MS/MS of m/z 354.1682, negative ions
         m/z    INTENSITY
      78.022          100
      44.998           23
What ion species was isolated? [M+HCOO]-. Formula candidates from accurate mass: C16H19N7 (-0.6 ppm), C18H22F3N (-1.4 ppm), C14H28ClNO4 (-2.2 ppm), C13H20FN7O (-4.3 ppm), C13H25F2N3OS (+4.4 ppm); 11 CHNOPSFCl formulas within 5 ppm. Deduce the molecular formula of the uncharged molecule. C16H19N7. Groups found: tertiary amine, benzene ring, piperidine. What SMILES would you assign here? c1(NC2CCN(Cc3ccccc3)CC2)ccc2nnnn2n1. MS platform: Orbitrap ID-X. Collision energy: NCE 60%.
